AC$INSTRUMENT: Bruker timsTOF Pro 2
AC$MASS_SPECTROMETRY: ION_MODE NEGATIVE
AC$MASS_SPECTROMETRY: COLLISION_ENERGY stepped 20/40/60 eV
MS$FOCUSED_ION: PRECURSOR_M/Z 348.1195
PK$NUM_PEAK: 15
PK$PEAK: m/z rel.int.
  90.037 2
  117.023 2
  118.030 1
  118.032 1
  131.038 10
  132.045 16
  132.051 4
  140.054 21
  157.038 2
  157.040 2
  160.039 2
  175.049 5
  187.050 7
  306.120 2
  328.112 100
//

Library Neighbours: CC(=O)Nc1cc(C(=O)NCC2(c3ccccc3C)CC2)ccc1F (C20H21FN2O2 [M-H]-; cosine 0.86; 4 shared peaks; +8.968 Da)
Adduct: [M-H]-
Formula: C17H20FN3O2S
Fragments: 328.112 C17H18N3O2S-; 187.050 C10H7N2O2-; 140.054 C7H10NS-; 132.045 C8H6NO-; 131.038 C8H5NO-
Neutral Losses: FH (hydrogen fluoride) to 328.112
Smiles: CC(=O)Nc1cc(C(=O)NCCc2csc(C(C)C)n2)ccc1F
